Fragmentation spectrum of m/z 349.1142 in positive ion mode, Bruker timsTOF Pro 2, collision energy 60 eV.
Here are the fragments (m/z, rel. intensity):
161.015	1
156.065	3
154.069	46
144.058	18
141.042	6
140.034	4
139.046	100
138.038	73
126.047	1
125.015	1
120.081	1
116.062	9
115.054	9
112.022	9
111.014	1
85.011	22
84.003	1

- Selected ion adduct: [M+H]+
- Best-fit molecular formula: C18H21ClN2OS
- Connectivity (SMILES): CC(C)c1nc(C(C)NC(=O)C2CC2c2cccc(Cl)c2)cs1
- What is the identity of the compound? 2-(3-chlorophenyl)-N-{1-[2-(propan-2-yl)-1,3-thiazol-4-yl]ethyl}cyclopropane-1-carboxamide
